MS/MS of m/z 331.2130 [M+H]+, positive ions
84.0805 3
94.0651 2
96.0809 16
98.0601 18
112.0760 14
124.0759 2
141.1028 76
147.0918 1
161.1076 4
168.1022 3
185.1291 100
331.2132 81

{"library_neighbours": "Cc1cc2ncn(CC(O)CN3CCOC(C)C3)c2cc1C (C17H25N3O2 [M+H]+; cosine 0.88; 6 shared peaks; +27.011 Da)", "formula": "C18H26N4O2", "fragments": "185.1291 C9H17N2O2+, 141.1028 C7H13N2O+, 112.0760 C6H10NO+, 98.0601 C5H8NO+, 96.0809 C6H10N+", "diagnostic_ions": "84.0805 = tetrahydropyridinium (piperidine type)", "smiles": "C1(C(N)=O)CCN(CC(O)Cn2cnc3cc(C)c(C)cc32)CC1", "name": "1-[3-(5,6-dimethyl-1H-1,3-benzodiazol-1-yl)-2-hydroxypropyl]piperidine-4-carboxamide", "instrument": "Bruker timsTOF Pro 2", "collision_energy": "20/40/60 eV combined", "ccs": "175.3"}
